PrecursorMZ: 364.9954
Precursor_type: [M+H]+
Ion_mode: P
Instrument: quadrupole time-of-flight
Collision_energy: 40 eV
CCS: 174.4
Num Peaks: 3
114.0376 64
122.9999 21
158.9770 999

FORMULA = C13H14Cl2N2O2S2
PRECURSOR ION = C13H15Cl2N2O2S2+
FRAGMENTS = 158.9770 C7H5Cl2+; 114.0376 C5H8NS+
SMILES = Cc1cnc(CCNS(=O)(=O)Cc2c(Cl)cccc2Cl)s1
